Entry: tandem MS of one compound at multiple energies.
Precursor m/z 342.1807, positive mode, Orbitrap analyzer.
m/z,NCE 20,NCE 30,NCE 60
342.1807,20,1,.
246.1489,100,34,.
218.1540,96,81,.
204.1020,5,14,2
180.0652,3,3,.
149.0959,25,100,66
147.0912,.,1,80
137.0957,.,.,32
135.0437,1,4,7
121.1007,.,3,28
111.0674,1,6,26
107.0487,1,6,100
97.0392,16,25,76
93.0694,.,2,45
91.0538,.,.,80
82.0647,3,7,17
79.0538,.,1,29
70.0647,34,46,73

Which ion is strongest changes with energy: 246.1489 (C15H20NO2+) at the low end, 107.0487 (C7H7O+) at the high end.
Q: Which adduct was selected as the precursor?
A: [M+H]+
Q: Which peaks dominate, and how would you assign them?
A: 246.1489 C15H20NO2+, 218.1540 C14H20NO+, 204.1020 C12H14NO2+, 149.0959 C10H13O+, 137.0957 C9H13O+, 121.1007 C9H13+, 111.0674 C6H9NO+, 107.0487 C7H7O+
Q: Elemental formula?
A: C19H23N3O3
Q: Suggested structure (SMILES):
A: CC(C)c1ccc(OCC(=O)N2CCC(Oc3ncccn3)C2)cc1
